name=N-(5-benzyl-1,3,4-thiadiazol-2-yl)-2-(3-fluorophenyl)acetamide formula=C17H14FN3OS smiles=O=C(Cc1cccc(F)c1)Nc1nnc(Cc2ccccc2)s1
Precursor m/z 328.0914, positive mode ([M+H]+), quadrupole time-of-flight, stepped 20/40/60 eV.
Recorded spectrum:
{"mz": [75.002,91.055,109.045,114.013,192.060,328.092],
 "abundance": [3,14,17,25,91,100],
 "assignment": ["","C7H7+","C7H6F+","C3H4N3S+","C9H10N3S+","C17H15FN3OS+"]}
